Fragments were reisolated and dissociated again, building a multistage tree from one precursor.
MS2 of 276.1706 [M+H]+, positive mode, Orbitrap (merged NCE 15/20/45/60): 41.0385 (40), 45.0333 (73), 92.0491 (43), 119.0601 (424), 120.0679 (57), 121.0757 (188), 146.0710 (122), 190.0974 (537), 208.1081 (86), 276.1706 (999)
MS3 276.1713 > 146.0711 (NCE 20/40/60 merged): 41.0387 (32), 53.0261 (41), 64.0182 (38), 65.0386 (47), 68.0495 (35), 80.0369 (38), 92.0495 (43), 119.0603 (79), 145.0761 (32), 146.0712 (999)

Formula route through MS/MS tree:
C15H22N3O2+ -(C7H14O2)-> C8H8N3+
1. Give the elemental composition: C15H21N3O2
2. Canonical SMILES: CCC1(C)COCCN1C(=O)c1ccnc(C2CC2)n1
